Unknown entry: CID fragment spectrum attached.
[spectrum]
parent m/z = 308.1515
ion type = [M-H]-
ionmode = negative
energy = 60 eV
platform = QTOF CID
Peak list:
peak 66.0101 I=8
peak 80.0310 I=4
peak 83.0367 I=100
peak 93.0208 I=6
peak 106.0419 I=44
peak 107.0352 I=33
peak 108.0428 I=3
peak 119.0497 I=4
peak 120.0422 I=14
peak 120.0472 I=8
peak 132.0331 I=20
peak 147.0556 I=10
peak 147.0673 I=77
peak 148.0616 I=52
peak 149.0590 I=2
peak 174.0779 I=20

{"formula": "C17H19N5O", "smiles": "Cc1cc(NC2CCOC(c3ccccc3)C2)n2ncnc2n1", "name": "5-methyl-N-(2-phenyloxan-4-yl)-[1,2,4]triazolo[1,5-a]pyrimidin-7-amine"}
